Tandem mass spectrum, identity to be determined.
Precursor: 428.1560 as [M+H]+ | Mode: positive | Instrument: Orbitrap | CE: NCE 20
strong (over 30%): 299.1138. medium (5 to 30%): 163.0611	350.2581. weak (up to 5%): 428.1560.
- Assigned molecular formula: C20H21N5O6
- Structure, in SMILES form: Nc1nc(=O)c2c(CCc3ccc(C(=O)NC(CCC(=O)O)C(=O)O)cc3)c[nH]c2[nH]1
